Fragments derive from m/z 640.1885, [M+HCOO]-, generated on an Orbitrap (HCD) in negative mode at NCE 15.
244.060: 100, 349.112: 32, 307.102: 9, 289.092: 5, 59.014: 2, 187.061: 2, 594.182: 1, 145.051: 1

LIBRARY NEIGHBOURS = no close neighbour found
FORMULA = C27H33NO14
FRAGMENTS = 289.092 C12H17O8-, 244.060 C13H10NO4-
DIAGNOSTIC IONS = 59.014 = acetate or sugar cross-ring ion
RDBE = 12
CLASS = Organic oxygen compounds > Organooxygen compounds > Carbohydrates and carbohydrate conjugates
SMILES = COc1c2ccoc2nc2c(OC)c(OC3OC(C)C(O)C(OC4OC(CO)C(O)C(O)C4O)C3OC(C)=O)ccc12
NAME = Haplosidine
MAIN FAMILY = Rutaceae
